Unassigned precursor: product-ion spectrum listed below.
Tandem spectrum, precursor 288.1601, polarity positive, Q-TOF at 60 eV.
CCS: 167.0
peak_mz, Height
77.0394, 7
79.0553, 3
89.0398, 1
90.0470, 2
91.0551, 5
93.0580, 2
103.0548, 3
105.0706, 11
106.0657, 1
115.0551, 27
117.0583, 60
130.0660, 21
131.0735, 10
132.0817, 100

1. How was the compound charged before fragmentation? [M+H]+
2. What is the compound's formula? C17H21NO3
3. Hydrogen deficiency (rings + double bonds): 8
4. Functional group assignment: carboxylic acid; amide; benzene ring
5. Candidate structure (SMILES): O=C(O)C1CCN(C(=O)CCC2CCC2)c2ccccc21
